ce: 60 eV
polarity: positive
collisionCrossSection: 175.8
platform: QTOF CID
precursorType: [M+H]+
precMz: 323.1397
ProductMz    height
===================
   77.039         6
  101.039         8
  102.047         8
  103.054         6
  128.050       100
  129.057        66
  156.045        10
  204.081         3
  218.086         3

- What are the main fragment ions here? 156.045 C10H6NO+, 129.057 C9H7N+, 128.050 C9H6N+, 103.054 C8H7+, 102.047 C8H6+, 101.039 C8H5+, 77.039 C6H5+
- Assign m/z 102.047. C8H6+
- Are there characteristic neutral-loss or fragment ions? 77.039 = phenyl
- Assigned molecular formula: C19H18N2O3
- What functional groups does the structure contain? amide; alcohol; benzene ring; pyridine
- What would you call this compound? N-[4-ethoxy-3-(hydroxymethyl)phenyl]isoquinoline-4-carboxamide
- Structure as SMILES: c12ccccc1cncc2C(=O)Nc1ccc(OCC)c(CO)c1
